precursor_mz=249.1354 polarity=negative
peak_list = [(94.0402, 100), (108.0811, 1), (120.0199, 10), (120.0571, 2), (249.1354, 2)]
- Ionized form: [M-H]-
- Formula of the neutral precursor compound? C12H18N4O2
- Fragment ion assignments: 120.0199 C5H2N3O-, 94.0402 C4H4N3-
- Connectivity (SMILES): CC1(C)OCCN(C(=O)Nc2ccnnc2)C1C
- State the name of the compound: 2,2,3-trimethyl-N-(pyridazin-4-yl)morpholine-4-carboxamide
- Which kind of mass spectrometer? Bruker timsTOF Pro 2
- Collision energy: 40 eV
- Collision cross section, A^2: 161.9
